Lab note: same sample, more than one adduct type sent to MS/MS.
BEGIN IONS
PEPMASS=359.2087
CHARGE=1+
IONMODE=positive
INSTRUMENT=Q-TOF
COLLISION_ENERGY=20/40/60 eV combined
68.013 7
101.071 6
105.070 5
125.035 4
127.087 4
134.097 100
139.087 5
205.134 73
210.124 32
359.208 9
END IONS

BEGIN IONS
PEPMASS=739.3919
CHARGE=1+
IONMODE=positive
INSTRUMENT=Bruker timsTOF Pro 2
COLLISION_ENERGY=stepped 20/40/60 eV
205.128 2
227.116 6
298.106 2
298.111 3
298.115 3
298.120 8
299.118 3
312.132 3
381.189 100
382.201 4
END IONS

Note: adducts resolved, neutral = 358.2014 from 359.2087 as [M+H]+, 358.2013 from 739.3919 as [2M+Na]+.
1. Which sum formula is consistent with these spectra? C19H26N4O3
2. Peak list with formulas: from the [2M+Na]+ precursor, 381.189 C19H26N4NaO3+; 227.116 C12H16N2NaO+
3. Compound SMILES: Cc1cccc(NC(=O)CN(C)CC(=O)Nc2cc(C(C)C)no2)c1C
4. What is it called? 2-({[(2,3-dimethylphenyl)carbamoyl]methyl}(methyl)amino)-N-[3-(propan-2-yl)-1,2-oxazol-5-yl]acetamide
